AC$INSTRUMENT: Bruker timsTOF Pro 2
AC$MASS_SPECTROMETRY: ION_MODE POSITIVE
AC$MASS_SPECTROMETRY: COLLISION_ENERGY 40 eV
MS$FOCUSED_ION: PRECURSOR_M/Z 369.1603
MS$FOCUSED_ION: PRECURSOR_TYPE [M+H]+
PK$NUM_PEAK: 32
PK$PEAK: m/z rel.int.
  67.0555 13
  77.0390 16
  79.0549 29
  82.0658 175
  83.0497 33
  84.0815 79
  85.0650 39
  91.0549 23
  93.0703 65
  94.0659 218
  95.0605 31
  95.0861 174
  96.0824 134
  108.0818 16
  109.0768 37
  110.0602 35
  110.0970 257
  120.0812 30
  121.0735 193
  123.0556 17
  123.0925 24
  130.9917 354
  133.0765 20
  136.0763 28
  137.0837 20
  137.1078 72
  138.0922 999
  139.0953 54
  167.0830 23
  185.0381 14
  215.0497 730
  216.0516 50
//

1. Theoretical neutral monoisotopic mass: 368.1518
2. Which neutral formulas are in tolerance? C16H22ClFN6O (+0.7 ppm), C16H24N4O4S (+3.3 ppm), C20H16N8 (+8.8 ppm); 81 CHNOPSFCl formulas within 10 ppm
3. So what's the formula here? C16H24N4O4S
4. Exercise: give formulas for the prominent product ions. 138.0922 C8H12NO+, 130.9917 C3H3N2O2S+, 110.0970 C7H12N+, 96.0824 C6H10N+, 95.0861 C7H11+, 94.0659 C6H8N+, 84.0815 C5H10N+, 82.0658 C5H8N+
5. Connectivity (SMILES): O=C1CCC(NS(=O)(=O)c2cnn(C3CCOCC3)c2)C2(CCC2)N1
